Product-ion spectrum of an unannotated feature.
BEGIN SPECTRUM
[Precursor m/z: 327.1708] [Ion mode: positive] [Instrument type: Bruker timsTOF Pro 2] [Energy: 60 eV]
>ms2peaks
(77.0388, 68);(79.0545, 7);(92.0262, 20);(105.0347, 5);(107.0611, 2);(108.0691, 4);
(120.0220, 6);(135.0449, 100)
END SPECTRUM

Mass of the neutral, [M+H]+ basis: 327.1708 - 1.0073 = 326.1635 Da
10 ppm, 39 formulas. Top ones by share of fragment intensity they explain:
C12H22N8OS -0.6 ppm, 100%
C19H22N2O3 +1.5 ppm, 100%
C16H23FN2O4 -2.0 ppm, 100%
C14H23ClN6O +4.1 ppm, 100%
Coverage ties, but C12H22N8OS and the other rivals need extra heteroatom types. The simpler C19H22N2O3 is right (+1.5 ppm; RDBE 10).
Fragment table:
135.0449 C8H7O2+, loss of C11H16N2O; methylenedioxybenzyl or methoxybenzoyl
120.0220 C7H4O2+, loss of C12H19N2O
108.0691 C6H8N2+, loss of C13H15O3
105.0347 C7H5O+, loss of C12H18N2O2; benzoyl
92.0262 C6H4O+, loss of C13H19N2O2
79.0545 C6H7+, loss of C13H16N2O3
77.0388 C6H5+, loss of C13H18N2O3; phenyl
Answer: C19H22N2O3, COc1ccccc1C(=O)Nc1ccc(NC2CCOCC2)cc1
